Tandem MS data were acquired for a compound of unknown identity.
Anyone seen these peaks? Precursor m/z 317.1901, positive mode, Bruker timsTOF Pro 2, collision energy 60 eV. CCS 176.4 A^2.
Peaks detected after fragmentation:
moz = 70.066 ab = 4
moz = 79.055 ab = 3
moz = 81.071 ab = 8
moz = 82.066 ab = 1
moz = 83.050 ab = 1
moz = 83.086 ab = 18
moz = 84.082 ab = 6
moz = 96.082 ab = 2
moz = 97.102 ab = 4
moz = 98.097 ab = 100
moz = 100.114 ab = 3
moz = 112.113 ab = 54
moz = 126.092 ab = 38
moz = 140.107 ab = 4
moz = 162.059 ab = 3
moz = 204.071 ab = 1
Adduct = [M+H]+
Formula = C15H28N2O3S
Smiles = CC1CCC(NS(=O)(=O)CC(=O)N2CCCCCC2)CC1
